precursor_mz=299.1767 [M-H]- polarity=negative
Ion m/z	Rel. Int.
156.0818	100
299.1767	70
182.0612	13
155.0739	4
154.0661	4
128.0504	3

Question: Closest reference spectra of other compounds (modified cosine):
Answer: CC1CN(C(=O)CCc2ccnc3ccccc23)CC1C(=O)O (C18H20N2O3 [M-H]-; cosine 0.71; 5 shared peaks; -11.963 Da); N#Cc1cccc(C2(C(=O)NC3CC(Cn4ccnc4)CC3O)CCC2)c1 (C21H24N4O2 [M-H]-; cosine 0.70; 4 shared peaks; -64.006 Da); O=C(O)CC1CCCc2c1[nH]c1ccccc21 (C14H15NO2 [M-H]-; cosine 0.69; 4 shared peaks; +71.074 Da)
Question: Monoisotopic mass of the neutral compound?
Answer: 300.1838
Question: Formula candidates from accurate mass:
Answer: C9H26FN6O2P (+0.3 ppm), C10H26ClFN6O (-0.3 ppm), C18H24N2O2 (+0.7 ppm), C8H22F2N8O2 (+2.0 ppm), C16H29O3P (-4.8 ppm); 11 CHNOPSFCl formulas within 5 ppm
Question: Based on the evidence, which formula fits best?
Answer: C18H24N2O2
Question: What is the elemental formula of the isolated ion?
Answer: C18H23N2O2-
Question: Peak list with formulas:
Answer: 182.0612 C12H8NO-, 156.0818 C11H10N-, 155.0739 C11H9N-, 154.0661 C11H8N-, 128.0504 C9H6N-
Question: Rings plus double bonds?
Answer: 8
Question: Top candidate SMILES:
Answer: CC(C)OCCCN1C(=O)CCC1c1c[nH]c2ccccc12
Question: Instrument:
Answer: Orbitrap ID-X, MSn scans merged into one pseudo-MS2
Question: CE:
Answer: merged NCE 20/40/45/60
